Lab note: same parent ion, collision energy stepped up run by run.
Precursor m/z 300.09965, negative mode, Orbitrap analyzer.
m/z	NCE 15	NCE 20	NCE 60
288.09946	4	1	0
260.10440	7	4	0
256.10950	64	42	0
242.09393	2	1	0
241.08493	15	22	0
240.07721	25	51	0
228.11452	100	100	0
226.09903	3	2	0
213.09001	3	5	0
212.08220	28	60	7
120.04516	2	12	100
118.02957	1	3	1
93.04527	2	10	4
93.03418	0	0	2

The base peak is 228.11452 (C13H14N3O-) when the collision energy is low and 120.04516 (C7H6NO-) when it is high.
1. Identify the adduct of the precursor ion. [M-H]-
2. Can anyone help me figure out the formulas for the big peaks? 256.10950 C14H14N3O2-; 240.07721 C13H10N3O2-; 228.11452 C13H14N3O-; 212.08220 C12H10N3O-; 120.04516 C7H6NO-
3. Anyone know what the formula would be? C15H15N3O4
4. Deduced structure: COc1ccc(C(NC(=O)c2cc(C)ncn2)C(=O)O)cc1
